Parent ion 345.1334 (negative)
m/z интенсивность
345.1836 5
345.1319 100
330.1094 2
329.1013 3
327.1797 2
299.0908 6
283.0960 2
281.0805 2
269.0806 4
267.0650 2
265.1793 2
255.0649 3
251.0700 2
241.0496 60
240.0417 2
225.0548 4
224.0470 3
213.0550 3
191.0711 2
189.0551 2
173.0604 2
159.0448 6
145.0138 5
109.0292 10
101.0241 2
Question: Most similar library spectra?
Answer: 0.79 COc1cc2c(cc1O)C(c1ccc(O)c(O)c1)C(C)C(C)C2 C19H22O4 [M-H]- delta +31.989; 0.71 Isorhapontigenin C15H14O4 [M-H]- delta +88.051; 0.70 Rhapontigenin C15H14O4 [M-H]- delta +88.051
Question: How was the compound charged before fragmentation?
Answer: [M-H]-
Question: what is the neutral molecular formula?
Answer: C19H22O6
Question: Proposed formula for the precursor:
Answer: C19H21O6-
Question: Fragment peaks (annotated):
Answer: 299.0908 C17H15O5-, 269.0806 C16H13O4-, 241.0496 C14H9O4-, 159.0448 C10H7O2-, 109.0292 C6H5O2-
Question: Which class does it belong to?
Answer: Aryltetralin lignans / 9,9p-dihydroxyaryltetralin lignans
Question: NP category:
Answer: Shikimates and Phenylpropanoids; Lignans
Question: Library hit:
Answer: Isotaxiresinol
Question: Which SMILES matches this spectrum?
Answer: COc1cc2c(cc1O)C(c1ccc(O)c(O)c1)C(CO)C(CO)C2
Question: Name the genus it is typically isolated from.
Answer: Taxus
Question: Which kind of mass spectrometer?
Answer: Orbitrap ID-X
Question: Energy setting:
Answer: NCE 20/60 merged
